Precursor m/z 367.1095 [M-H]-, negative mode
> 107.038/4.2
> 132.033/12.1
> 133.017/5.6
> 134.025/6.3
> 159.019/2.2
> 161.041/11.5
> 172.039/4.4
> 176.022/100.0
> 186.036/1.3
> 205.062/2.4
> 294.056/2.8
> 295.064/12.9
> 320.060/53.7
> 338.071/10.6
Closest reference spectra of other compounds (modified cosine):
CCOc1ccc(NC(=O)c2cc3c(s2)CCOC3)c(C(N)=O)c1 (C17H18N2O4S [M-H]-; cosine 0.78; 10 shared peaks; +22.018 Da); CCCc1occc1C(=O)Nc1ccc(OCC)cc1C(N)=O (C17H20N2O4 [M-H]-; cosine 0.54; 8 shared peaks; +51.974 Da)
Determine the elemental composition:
C20H17FN2O4
Interpreted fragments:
338.071 C18H11FN2O4-; 320.060 C18H9FN2O3-; 176.022 C8H4N2O3-; 172.039 C10H6NO2-; 161.041 C10H6FO-; 134.025 C7H4NO2-; 133.017 C7H3NO2-; 132.033 C7H4N2O-
Double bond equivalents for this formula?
13
Moieties:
amide; benzene ring; furan; aryl fluoride
What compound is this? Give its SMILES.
CCOc1ccc(NC(=O)c2ccc(-c3ccc(F)cc3)o2)c(C(N)=O)c1
Instrument:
Bruker timsTOF Pro 2
Energy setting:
40 eV
CCS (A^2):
192.5
